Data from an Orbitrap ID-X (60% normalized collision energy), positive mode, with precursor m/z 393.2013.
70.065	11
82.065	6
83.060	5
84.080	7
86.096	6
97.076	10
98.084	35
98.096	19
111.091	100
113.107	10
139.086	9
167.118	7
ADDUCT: [M+Na]+
NEUTRAL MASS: 370.2117
FORMULA: C19H26N6O2
DIAGNOSTIC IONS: 84.080 = tetrahydropyridinium (piperidine type)
GROUPS: amide; tertiary amine; pyridine; piperidine; piperazine
SMILES: O=C(CN1CCN(Cc2nc(-c3ccccn3)no2)CC1)N1CCCCC1
